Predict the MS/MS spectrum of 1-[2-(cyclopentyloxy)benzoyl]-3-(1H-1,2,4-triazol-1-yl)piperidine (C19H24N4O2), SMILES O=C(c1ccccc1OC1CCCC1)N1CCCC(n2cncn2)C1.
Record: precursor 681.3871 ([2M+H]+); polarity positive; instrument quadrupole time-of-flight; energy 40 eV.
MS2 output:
high [above 30% of base peak]: 189.092 / 273.135 / 341.196
mid [5-30%]: 84.081 / 143.062 / 153.114 / 204.105 / 272.167
CCS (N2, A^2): 249.9
